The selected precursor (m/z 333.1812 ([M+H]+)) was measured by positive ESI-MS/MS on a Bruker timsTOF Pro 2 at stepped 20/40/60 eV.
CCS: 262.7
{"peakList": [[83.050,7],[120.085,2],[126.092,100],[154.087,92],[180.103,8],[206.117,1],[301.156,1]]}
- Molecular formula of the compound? C18H24N2O4
- Can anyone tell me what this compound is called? methyl 5-[2-(cyclobutylformamido)propanamido]-2,3-dimethylbenzoate
- Give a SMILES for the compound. Cc1cc(NC(=O)C(C)NC(=O)C2CCC2)cc(C(=O)OC)c1C
